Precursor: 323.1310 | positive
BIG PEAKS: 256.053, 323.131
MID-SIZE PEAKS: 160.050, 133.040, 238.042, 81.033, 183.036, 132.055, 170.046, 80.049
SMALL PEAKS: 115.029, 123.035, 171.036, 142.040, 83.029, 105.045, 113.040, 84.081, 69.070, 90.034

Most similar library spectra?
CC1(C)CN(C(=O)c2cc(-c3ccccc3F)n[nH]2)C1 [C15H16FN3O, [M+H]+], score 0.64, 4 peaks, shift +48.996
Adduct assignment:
[M+H]+
Neutral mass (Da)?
322.1241
Empirical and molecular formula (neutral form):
C15H16F2N4O2
Which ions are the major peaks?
238.042 C10H6F2N3O2+, 160.050 C8H6N3O+, 132.055 C7H6N3+, 81.033 C5H5O+, 80.049 C5H6N+
Annotated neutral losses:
C5H11N (piperidine) to 238.042
List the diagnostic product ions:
84.081 = tetrahydropyridinium (piperidine type)
Detected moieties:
amide; benzene ring; piperidine
Which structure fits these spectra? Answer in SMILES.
N1(C(=O)c2ncn(-c3ccc(OC(F)F)cc3)n2)CCCCC1
Which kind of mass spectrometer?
Orbitrap ID-X, MSn scans merged into one pseudo-MS2
CE:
merged NCE 20/40/60
